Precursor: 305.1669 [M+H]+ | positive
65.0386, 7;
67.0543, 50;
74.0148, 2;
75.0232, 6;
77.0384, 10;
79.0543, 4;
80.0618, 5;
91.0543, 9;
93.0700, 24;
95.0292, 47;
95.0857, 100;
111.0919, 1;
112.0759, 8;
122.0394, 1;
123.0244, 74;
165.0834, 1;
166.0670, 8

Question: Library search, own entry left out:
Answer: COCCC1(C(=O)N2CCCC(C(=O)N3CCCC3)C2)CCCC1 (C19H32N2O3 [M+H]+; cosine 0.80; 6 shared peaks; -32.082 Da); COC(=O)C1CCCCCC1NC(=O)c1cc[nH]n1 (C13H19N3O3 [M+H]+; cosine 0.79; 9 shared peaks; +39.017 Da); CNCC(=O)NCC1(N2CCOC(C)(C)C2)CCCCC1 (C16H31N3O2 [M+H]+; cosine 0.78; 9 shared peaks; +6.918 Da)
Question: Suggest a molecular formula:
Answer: C17H21FN2O2
Question: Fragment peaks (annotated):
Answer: 123.0244 C7H4FO+; 95.0857 C7H11+; 95.0292 C6H4F+; 93.0700 C7H9+; 67.0543 C5H7+
Question: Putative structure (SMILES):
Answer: CC1(C(=O)NCCNC(=O)c2ccc(F)cc2)CC=CCC1
Question: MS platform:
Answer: Bruker timsTOF Pro 2
Question: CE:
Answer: 60 eV
Question: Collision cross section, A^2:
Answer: 174.7
